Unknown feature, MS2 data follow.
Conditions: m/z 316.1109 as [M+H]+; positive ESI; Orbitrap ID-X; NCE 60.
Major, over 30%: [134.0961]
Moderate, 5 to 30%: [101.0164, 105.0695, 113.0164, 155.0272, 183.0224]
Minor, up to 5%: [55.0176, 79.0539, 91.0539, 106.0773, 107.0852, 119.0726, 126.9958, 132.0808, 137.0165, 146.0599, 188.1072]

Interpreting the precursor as [M+H]+ gives M = 316.1109 - 1.0073, i.e. 315.1036 Da.
Tolerance 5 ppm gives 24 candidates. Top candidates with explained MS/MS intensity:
C15H19ClFNO3 -0.4 ppm, 84%
C11H18ClN7S +1.1 ppm, 96%
C16H17N3O2S -1.7 ppm, 97%
C11H17F4N3OS +2.5 ppm, 93%
C9H14FN9OS +3.2 ppm, 96%
The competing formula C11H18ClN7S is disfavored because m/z 55.0176, explained by C16H17N3O2S as C3H3O+, is not a subformula ion of it.
Fragment-based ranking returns C16H17N3O2S; error = -1.7 ppm, RDBE = 10.
How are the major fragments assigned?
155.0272 C6H7N2OS+, loss of C10H11NO
134.0961 C9H12N+, loss of C7H6N2O2S
113.0164 C4H5N2S+, loss of C12H13NO2
105.0695 C8H9+, loss of C8H9N3O2S
101.0164 C3H5N2S+, loss of C13H13NO2
Interpreted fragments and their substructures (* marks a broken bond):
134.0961 *CN(*)c1ccc(C)cc1C
105.0695 *c1ccc(C)cc1C
101.0164 *Nc1nccs1
We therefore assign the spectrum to Cc1ccc(N2CC(C(=O)Nc3nccs3)CC2=O)c(C)c1, a compound of formula C16H17N3O2S.
